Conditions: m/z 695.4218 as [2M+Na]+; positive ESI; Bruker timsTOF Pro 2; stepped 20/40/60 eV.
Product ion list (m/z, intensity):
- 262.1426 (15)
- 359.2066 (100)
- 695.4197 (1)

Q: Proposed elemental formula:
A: C17H28N4O3
Q: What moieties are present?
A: amide, alcohol, piperidine
Q: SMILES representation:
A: Cn1cnnc1CC1(O)CCCN(C(=O)COCC2CCCC2)C1
Q: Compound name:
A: 2-(cyclopentylmethoxy)-1-{3-hydroxy-3-[(4-methyl-4H-1,2,4-triazol-3-yl)methyl]piperidin-1-yl}ethan-1-one
